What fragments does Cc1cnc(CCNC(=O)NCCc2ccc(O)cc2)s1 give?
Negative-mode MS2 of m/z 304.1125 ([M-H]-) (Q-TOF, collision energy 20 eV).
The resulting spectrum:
179.0832:100[C9H11N2O2-] 119.0504:18[C8H7O-] 119.0536:14 136.0771:11[C8H10NO-] 191.0825:10[C10H11N2O2-]
